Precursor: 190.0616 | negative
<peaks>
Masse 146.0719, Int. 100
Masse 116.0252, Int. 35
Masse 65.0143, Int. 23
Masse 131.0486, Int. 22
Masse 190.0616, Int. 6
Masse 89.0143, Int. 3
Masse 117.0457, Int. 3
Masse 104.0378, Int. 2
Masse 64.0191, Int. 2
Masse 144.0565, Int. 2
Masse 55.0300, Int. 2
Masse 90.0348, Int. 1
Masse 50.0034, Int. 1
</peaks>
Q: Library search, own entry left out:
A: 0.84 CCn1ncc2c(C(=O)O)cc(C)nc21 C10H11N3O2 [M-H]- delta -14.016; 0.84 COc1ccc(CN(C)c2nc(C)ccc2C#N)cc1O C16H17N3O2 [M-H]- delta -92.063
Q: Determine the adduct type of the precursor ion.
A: [M-H]-
Q: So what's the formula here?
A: C9H9N3O2
Q: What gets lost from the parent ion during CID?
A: CO2 (carbon dioxide) to 146.0719
Q: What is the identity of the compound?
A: 1,6-dimethyl-1H-pyrazolo[3,4-b]pyridine-4-carboxylic acid
Q: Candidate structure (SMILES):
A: Cc1cc(C(=O)O)c2cnn(C)c2n1
Q: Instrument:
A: Orbitrap ID-X, MSn scans merged into one pseudo-MS2
Q: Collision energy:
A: merged NCE 15/20/40/60
